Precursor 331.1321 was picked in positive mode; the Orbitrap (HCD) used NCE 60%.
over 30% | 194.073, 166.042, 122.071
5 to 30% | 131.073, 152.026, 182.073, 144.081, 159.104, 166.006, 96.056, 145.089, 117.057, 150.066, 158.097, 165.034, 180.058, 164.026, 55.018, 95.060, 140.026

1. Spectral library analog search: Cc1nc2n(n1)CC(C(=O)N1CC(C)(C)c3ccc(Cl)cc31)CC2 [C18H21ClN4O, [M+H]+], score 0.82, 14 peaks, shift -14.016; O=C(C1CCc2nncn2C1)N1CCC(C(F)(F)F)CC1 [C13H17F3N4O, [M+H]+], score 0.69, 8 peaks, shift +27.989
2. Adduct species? [M+H]+
3. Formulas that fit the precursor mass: C17H19ClN4O (+0.3 ppm), C13H24ClFO6 (+0.8 ppm), C20H20F2S (-1.7 ppm), C14H19F5O3 (-1.9 ppm), C12H19ClF4N4 (+4.2 ppm); 31 CHNOPSFCl formulas within 5 ppm
4. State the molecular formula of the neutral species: C17H19ClN4O
5. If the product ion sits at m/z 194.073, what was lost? C6H7N3O
6. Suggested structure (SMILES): CC1(C)CN(C(=O)C2CCc3nncn3C2)c2cccc(Cl)c21
